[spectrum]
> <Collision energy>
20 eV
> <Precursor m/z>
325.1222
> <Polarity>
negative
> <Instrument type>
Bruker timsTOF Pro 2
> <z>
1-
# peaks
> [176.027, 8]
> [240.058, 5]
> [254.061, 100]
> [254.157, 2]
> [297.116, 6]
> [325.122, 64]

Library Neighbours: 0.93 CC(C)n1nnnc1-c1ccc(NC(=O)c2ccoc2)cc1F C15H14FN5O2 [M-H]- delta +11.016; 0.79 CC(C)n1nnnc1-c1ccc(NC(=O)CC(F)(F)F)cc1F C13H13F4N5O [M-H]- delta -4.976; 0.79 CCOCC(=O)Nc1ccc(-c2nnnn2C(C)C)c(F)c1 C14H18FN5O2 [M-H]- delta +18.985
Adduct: [M-H]-
Neutral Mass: 326.1291
Candidate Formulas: C16H15FN6O (+1.0 ppm), C15H28ClFS2 (-3.1 ppm), C15H20ClFN4O (-4.6 ppm), C12H24Cl2N4O2 (+5.7 ppm), C14H27ClO4S (-7.3 ppm); 53 CHNOPSFCl formulas within 10 ppm
Formula: C16H15FN6O
Precursor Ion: C16H14FN6O-
Smiles: C(C)(C)n1nnnc1-c1ccc(NC(=O)c2ccncc2)cc1F
Name: N-{3-fluoro-4-[1-(propan-2-yl)-1H-1,2,3,4-tetrazol-5-yl]phenyl}pyridine-4-carboxamide
